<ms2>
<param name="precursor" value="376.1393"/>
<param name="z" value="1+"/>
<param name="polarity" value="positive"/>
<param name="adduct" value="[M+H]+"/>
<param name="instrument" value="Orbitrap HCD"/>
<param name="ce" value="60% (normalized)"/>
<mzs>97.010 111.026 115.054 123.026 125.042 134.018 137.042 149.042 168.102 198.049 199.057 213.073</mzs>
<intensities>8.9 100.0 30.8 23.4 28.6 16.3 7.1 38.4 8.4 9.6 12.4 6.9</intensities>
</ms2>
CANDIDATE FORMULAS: C15H26ClN5S2 (+0.6 ppm), C17H23F2NO4S (+1.2 ppm), C20H25NO2S2 (-1.7 ppm), C11H19FN9O3P (-3.3 ppm); 48 CHNOPSFCl formulas within 5 ppm
FORMULA: C20H25NO2S2
FRAGMENTS: 213.073 C14H13S+, 149.042 C9H9S+, 137.042 C8H9S+, 134.018 C8H6S+, 125.042 C7H9S+, 123.026 C7H7S+, 97.010 C5H5S+
CLASS: Organoheterocyclic compounds > Piperidines > Piperidinecarboxylic acids and derivatives
NAME: tiagabine
SMILES: Cc1ccsc1C(=CCCN1CCCC(C(=O)O)C1)c1sccc1C
